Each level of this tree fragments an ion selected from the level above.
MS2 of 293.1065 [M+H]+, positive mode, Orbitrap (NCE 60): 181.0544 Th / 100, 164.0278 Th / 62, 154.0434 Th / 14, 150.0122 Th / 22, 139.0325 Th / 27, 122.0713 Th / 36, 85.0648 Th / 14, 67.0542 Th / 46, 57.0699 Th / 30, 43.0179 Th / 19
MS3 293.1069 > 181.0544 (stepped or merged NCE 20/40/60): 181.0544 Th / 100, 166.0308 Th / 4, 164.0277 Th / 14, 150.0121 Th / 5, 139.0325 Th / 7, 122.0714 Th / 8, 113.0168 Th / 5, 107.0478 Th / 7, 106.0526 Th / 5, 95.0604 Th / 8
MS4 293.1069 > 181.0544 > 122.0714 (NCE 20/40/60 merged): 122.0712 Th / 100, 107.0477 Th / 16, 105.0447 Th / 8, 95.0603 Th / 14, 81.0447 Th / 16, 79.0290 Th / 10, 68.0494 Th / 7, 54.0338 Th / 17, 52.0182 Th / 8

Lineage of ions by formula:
C13H17N4O2S+ -(C6H8O2)-> C7H9N4S+ -(CHNS)-> C6H8N3+
1. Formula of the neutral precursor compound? C13H16N4O2S
2. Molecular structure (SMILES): Cn1cc(-c2csc(NC(=O)C3CCOCC3)n2)cn1
